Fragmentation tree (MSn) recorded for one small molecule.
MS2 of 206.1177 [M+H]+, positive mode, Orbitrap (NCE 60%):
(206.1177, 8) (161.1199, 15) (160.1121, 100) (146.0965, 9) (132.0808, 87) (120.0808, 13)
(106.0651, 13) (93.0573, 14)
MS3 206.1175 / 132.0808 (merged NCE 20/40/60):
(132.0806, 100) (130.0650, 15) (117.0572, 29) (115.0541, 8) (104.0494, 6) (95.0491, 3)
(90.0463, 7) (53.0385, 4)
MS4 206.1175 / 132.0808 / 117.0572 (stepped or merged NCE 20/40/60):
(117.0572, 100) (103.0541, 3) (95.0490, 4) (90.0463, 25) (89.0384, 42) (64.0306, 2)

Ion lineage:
C12H16NO2+, minus C3H6O2 gives C9H10N+, minus CH3 gives C8H7N+
- Assigned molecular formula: C12H15NO2
- Elucidated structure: O=C(O)C1(c2cccnc2)CCCCC1
- What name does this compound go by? 1-(pyridin-3-yl)cyclohexane-1-carboxylic acid
